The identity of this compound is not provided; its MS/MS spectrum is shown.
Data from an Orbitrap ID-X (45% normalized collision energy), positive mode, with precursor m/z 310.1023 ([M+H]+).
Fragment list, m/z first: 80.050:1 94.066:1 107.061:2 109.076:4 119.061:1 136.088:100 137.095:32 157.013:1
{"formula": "C14H16FN3O2S", "smiles": "n1c2c(c(NS(=O)(=O)c3ccc(C)cc3F)n1C)CCC2"}
